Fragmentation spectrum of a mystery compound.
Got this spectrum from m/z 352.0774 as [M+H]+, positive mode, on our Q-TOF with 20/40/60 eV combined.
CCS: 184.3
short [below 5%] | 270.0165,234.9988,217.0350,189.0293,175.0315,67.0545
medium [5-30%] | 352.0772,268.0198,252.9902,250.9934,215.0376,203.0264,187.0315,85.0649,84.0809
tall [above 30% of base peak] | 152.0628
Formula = C17H18ClNO3S
Smiles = O=S(=O)(NCC1CCCO1)c1ccc(-c2ccc(Cl)cc2)cc1
